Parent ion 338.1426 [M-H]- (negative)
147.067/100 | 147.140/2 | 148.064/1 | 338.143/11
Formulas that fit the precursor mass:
C12H23ClF5N3 (-0.6 ppm), C18H18FN5O (+1.0 ppm), C14H26FNO5S (-5.0 ppm), C12H22F5NO4 (+8.8 ppm); 42 CHNOPSFCl formulas within 10 ppm
Suggest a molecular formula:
C18H18FN5O
Annotated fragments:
147.067 C7H7N4-
Functional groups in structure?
urea, benzene ring, pyridine, aryl fluoride
Structure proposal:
Cc1nc2ccc(NC(=O)NC3CC(c4cccc(F)c4)C3)cn2n1
MS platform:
Bruker timsTOF Pro 2
CE:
20 eV
Collision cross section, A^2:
191.1
